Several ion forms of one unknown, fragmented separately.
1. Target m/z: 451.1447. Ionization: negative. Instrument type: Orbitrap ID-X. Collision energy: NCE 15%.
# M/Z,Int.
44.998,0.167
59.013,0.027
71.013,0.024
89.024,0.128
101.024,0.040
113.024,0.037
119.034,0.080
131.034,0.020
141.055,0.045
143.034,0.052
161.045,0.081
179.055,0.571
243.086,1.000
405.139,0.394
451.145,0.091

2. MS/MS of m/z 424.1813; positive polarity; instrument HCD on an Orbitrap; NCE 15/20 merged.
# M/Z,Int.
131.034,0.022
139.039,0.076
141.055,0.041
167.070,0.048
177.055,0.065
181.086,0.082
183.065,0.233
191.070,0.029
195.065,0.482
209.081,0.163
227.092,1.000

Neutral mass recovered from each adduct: 406.1465 from 451.1447 as [M+HCOO]-, 406.1475 from 424.1813 as [M+NH4]+.
- Molecular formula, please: C17H26O11
- What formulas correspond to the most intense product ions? from the [M+NH4]+ precursor, 227.092 C11H15O5+, 209.081 C11H13O4+, 195.065 C10H11O4+, 183.065 C9H11O4+, 181.086 C10H13O3+
- Compound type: Organic oxygen compounds > Organooxygen compounds > Carbohydrates and carbohydrate conjugates
- Give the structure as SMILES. COC(=O)C1=COC(OC2OC(CO)C(O)C(O)C2O)C2C(C)OC(O)CC12
- Name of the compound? Morroniside
- Taxa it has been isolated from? Lonicera tatarica, Lonicera japonica, Cornus officinalis, Lonicera periclymenum, among others
